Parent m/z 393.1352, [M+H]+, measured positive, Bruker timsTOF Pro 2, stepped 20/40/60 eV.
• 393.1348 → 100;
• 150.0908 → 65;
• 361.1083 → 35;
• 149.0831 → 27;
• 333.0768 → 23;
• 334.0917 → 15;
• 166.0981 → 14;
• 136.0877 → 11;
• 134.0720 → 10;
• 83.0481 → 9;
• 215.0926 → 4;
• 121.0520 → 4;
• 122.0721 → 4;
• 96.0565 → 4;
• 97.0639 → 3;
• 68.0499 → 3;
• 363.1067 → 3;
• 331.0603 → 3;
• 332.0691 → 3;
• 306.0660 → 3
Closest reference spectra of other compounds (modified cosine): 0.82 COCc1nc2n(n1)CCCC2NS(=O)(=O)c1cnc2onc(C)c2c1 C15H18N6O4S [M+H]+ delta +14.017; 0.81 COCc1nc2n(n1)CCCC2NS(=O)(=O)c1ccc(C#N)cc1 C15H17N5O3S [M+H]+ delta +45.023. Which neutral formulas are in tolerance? C18H23F3O4S (+2.6 ppm), C16H20N6O4S (+3.2 ppm), C16H20F4N4OS (-3.8 ppm), C13H24N6O4S2 (-5.4 ppm), C18H21FN4O3S (-10.0 ppm); 153 CHNOPSFCl formulas within 10 ppm. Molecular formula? C16H20N6O4S. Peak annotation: 361.1083 C15H17N6O3S+; 333.0768 C13H13N6O3S+; 166.0981 C8H12N3O+; 149.0831 C7H9N4+; 136.0877 C7H10N3+; 134.0720 C7H8N3+; 122.0721 C6H8N3+; 121.0520 C5H5N4+. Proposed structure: CCc1noc2ncc(S(=O)(=O)NC3CCCn4nc(COC)nc43)cc12.
